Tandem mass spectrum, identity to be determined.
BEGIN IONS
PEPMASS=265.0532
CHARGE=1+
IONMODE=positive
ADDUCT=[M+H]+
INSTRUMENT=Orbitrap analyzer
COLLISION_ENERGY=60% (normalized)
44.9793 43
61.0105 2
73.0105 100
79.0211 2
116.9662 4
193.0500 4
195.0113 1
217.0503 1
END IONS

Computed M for [M+H]+: 265.0532 - 1.0073 = 264.0459
Q: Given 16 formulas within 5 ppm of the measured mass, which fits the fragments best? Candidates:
C13H12O4S +1.1 ppm, 98%
C11H14F2OS2 +1.9 ppm, 98%
C8H15F3O2S2 -2.4 ppm, 97%
Tie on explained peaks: C13H12O4S vs C11H14F2OS2. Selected C13H12O4S at +1.1 ppm, RDBE 8.
Given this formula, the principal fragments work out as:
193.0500 C10H9O4+, loss of C3H4S
73.0105 C3H5S+, loss of C10H8O4
44.9793 CHS+, loss of C12H12O4
Annotation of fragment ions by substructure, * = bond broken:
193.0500 *Oc1cc(O)c2c(=O)cc(C)oc2c1
73.0105 *CC1CS1
Name: HSP27 inhibitor J2; Formula: C13H12O4S; SMILES: Cc1cc(=O)c2c(O)cc(OCC3CS3)cc2o1
